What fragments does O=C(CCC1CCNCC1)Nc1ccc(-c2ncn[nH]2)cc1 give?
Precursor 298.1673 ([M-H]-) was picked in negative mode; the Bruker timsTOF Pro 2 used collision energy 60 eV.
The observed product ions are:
BIG PEAKS (30-100%): m/z 129.0453 / 130.0532 / 158.0597
MID-SIZE PEAKS (5-30%): m/z 103.0433 / 117.0445 / 131.0632 / 170.0729 / 185.0480
SMALL PEAKS (0-5%): m/z 131.0469 / 131.0503 / 142.0436 / 143.0470
Collision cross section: 181.3
